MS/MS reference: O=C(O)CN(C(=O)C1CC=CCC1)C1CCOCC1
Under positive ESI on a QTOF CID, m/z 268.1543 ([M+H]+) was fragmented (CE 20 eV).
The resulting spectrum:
M/Z, Relative
79.054, 6
81.070, 51
85.065, 3
88.040, 10
109.066, 10
114.092, 5
160.097, 100
268.155, 10
